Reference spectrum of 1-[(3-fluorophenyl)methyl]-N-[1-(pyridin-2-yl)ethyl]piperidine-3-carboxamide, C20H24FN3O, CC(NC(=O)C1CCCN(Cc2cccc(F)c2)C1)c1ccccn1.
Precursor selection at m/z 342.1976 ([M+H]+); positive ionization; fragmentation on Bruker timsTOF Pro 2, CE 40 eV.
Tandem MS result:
    [82.066,25] C5H8N+
    [106.066,292]
    [109.046,939] C7H6F+
    [123.092,43]
    [152.088,193] C9H11FN+
    [164.088,24] C10H11FN+
    [192.119,999] C12H15FN+
    [220.113,465] C13H15FNO+
    [342.198,27] C20H25FN3O+
